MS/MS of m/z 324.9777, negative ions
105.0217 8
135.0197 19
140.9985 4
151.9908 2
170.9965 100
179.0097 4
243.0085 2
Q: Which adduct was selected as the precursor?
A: [M-H]-
Q: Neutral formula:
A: C13H8Cl2N2O4
Q: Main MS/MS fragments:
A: 170.9965 C6H4ClN2O2-, 135.0197 C6H3N2O2-
Q: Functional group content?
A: amide, phenol, nitro, benzene ring, aryl chloride
Q: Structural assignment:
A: O=C(Nc1ccc([N+](=O)[O-])cc1Cl)c1cc(Cl)ccc1O
Q: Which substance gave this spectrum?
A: niclosamide
Q: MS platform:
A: Orbitrap ID-X
Q: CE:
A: 60% (normalized)
